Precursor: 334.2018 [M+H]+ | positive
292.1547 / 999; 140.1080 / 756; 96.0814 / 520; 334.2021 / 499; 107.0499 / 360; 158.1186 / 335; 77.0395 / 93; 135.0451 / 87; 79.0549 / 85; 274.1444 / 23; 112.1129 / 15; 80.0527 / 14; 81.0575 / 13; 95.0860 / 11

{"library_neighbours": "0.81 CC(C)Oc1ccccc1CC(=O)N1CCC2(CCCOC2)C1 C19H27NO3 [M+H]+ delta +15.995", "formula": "C19H27NO4", "fragments": "292.1547 C16H22NO4+, 158.1186 C8H16NO2+, 140.1080 C8H14NO+, 107.0499 C7H7O+, 96.0814 C6H10N+", "neutral_losses": "C3H6 (propene) to 292.1547", "smiles": "CC(C)Oc1ccccc1CC(=O)N1CCCC(CCC(=O)O)C1", "instrument": "Bruker timsTOF Pro 2", "collision_energy": "20/40/60 eV combined", "ccs": "180.3"}
